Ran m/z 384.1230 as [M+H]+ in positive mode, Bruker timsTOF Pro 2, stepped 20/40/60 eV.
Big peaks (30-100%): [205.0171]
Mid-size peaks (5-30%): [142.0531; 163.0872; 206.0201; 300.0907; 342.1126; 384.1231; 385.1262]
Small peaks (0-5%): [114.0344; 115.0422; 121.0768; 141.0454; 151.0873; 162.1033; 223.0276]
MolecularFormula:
C19H18ClN5O2
Best-matching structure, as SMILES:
Cc1nnc(C23CCC2CCN3C(=O)c2ccn(-c3cccc(Cl)c3)n2)o1
